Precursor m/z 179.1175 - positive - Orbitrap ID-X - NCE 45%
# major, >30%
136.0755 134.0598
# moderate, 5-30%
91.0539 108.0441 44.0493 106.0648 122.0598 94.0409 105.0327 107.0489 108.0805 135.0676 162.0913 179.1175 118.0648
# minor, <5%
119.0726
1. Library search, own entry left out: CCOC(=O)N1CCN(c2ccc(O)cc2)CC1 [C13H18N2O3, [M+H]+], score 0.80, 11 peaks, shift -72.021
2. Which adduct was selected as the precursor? [M+H]+
3. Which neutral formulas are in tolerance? C10H14N2O (-2.2 ppm)
4. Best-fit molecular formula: C10H14N2O
5. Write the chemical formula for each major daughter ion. 136.0755 C8H10NO+; 134.0598 C8H8NO+; 108.0441 C6H6NO+; 106.0648 C7H8N+; 44.0493 C2H6N+
6. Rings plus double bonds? 5
7. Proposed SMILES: C1CN(c2ccc(O)cc2)CCN1
8. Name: 1-(4-Hydroxyphenyl)piperazine
